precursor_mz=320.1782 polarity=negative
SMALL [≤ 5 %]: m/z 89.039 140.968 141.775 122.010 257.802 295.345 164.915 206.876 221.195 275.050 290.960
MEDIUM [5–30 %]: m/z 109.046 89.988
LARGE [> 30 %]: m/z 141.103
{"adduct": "[M-H]-", "formula": "C17H24FN3O2", "groups": "amide, urea, benzene ring, piperidine, aryl fluoride", "smiles": "Cc1ccc(C(C)NC(=O)N2CCCC(CC(N)=O)C2)cc1F", "instrument": "Bruker timsTOF Pro 2", "collision_energy": "60 eV", "ccs": "179.5"}
